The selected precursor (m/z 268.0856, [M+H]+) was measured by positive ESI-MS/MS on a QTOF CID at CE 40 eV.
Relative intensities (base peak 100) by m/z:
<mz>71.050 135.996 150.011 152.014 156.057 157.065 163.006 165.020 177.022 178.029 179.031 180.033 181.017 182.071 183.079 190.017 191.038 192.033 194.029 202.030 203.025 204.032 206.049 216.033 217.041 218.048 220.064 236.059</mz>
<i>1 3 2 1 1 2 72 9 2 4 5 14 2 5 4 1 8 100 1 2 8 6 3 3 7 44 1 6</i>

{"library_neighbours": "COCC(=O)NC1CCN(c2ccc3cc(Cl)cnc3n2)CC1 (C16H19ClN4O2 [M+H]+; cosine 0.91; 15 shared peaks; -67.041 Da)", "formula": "C12H14ClN3O2", "smiles": "COCC(O)CNc1ccc2cc(Cl)cnc2n1"}
